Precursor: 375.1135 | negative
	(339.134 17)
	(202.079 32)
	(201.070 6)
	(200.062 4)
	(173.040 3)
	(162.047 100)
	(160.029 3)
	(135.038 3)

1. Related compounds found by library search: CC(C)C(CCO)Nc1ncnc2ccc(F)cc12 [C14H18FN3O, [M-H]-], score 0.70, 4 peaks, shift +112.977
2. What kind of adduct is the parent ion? [M+Cl]-
3. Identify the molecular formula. C17H17FN6O
4. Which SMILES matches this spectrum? Cn1nccc1C1NC(=O)CCC1Nc1ncnc2ccc(F)cc12
5. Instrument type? Bruker timsTOF Pro 2
6. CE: 40 eV
7. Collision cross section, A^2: 261.9
